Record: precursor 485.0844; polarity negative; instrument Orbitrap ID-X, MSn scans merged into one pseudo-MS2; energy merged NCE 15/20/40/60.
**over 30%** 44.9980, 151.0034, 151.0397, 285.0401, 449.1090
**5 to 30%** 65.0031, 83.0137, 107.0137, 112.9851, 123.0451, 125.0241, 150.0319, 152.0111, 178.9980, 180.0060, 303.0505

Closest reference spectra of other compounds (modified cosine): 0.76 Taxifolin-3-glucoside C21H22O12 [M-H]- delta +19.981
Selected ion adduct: [M+Cl]-
Based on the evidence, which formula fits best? C21H22O11
Chemical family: Flavonoid glycosides
Proposed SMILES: CC1OC(OC2C(=O)c3c(O)cc(O)cc3OC2c2ccc(O)c(O)c2)C(O)C(O)C1O
